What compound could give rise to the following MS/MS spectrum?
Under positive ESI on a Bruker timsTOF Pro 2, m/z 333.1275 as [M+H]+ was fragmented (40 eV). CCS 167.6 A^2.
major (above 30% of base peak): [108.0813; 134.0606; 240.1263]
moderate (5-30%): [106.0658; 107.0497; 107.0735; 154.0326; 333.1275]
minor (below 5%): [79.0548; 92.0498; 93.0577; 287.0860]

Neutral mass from [M+H]+: 333.1275 - 1.0073 = 332.1202 Da.
Got 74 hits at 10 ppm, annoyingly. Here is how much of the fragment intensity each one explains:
C10H20N8OS2 +0.2 ppm, 100%
C15H14F2N6O +1.5 ppm, 100%
C12H15F3N6O2 -1.9 ppm, 100%
C17H20N2O3S +2.3 ppm, 100%
C15H17FN6S -5.2 ppm, 100%
Tied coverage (C17H20N2O3S / C10H20N8OS2). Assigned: C17H20N2O3S | +2.3 ppm | RDBE 9
Diagnostic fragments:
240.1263 C15H16N2O+, loss of C2H5O2S
154.0326 C7H8NOS+, loss of C10H13NO2
134.0606 C8H8NO+, loss of C9H13NO2S
108.0813 C7H10N+, loss of C10H11NO3S
107.0735 C7H9N+, loss of C10H12NO3S
106.0658 C7H8N+, loss of C10H13NO3S
93.0577 C6H7N+, loss of C11H14NO3S
Bond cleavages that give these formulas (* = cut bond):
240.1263 *c1ccc(CNC(=O)Cc2ccncc2C)cc1
134.0606 *C(=O)Cc1ccncc1C
108.0813 *Cc1ccncc1C
107.0735 *Cc1ccncc1C
Spectrum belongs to N-{[4-(ethanesulfonyl)phenyl]methyl}-2-(3-methylpyridin-4-yl)acetamide (C17H20N2O3S); structure given as CCS(=O)(=O)c1ccc(CNC(=O)Cc2ccncc2C)cc1.
